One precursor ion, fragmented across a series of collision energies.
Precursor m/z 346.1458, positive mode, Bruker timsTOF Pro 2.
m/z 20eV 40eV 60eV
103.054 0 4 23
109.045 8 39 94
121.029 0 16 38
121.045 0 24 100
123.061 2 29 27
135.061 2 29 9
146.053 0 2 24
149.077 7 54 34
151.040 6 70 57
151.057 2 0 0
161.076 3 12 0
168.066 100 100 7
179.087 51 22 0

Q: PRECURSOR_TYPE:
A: [M+H]+
Q: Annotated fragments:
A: 179.087 C11H12FO+, 161.076 C11H10F+, 149.077 C10H10F+, 146.053 C10H7F+, 135.061 C9H8F+, 123.061 C8H8F+, 121.045 C8H6F+, 109.045 C7H6F+
Q: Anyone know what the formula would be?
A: C19H20FNO4
Q: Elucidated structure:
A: O=C(NC1(c2ccc(F)cc2)CCOCC1)c1occ2c1CCOC2
